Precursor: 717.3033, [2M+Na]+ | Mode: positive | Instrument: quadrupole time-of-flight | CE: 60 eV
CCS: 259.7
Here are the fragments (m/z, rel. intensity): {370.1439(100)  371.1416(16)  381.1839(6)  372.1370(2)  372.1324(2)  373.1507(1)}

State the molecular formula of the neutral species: C19H25NO3S. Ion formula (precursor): C38H50N2NaO6S2+.
